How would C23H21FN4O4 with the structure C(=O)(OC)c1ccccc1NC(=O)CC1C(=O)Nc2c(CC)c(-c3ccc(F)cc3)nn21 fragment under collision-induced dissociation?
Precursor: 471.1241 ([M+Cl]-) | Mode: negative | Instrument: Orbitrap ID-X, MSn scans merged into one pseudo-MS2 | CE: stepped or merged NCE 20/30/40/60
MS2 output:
m/z, I, assignment
204.0939, 100, C11H11FN3-
189.0706, 12, 
435.1468, 8, C23H20FN4O4-
284.0833, 3, 
188.0628, 2, C10H7FN3-
